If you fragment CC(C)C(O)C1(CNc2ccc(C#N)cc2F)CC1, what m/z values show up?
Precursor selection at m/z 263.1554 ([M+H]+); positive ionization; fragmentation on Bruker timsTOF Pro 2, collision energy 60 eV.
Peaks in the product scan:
67.0547:28 75.0227:28 79.0544:37 81.0707:27 101.0381:20 102.0345:100 122.0411:30 128.0509:36 130.0402:20 149.0519:20 160.0447:32 173.0521:37
